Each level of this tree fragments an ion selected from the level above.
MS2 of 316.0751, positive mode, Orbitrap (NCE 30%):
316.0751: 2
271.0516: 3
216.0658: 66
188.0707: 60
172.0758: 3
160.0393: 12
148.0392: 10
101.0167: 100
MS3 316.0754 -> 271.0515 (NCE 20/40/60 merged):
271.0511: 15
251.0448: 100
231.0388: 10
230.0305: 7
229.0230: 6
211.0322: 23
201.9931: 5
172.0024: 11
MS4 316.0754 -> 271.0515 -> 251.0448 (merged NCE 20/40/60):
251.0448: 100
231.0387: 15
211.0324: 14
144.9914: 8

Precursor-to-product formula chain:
C15H14N3O3S+ -(CH3NO)-> C14H11N2O2S+
Q: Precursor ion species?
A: [M+H]+
Q: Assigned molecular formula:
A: C15H13N3O3S
Q: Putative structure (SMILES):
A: O=C(CCCN1C(=O)c2ccccc2C1=O)Nc1nccs1
